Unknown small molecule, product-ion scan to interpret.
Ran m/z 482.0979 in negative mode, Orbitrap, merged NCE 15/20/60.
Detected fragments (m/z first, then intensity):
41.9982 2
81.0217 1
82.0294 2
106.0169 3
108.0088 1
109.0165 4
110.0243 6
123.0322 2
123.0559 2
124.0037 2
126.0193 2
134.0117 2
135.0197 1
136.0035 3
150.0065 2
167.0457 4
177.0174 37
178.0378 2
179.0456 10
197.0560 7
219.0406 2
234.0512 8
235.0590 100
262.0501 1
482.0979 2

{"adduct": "[M-H]-", "precursor_ion": "C24H18F2N3O4S-", "formula": "C24H19F2N3O4S", "rdbe": "16", "groups": "lactam, phenol, thioether, benzene ring, pyridine, morpholine, aryl fluoride", "smiles": "O=C1c2c(O)c(=O)ccn2N(C2c3ccccc3SCc3c2ccc(F)c3F)C2COCCN12", "name": "Baloxavir"}
